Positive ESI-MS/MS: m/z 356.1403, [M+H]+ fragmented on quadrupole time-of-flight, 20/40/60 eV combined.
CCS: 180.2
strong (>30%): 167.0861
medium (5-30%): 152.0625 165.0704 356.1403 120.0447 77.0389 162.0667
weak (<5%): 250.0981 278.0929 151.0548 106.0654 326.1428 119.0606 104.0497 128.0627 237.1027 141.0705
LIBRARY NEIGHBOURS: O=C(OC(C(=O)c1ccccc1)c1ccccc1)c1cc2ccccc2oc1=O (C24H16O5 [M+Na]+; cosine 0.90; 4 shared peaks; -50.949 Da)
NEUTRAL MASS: 355.1321
FORMULA: C22H17N3O2
FRAGMENTS: 250.0981 C15H12N3O+, 167.0861 C13H11+, 165.0704 C13H9+, 162.0667 C8H8N3O+, 77.0389 C6H5+
DIAGNOSTIC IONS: 77.0389 = phenyl
SMILES: O=C(Nc1nonc1-c1ccccc1)C(c1ccccc1)c1ccccc1
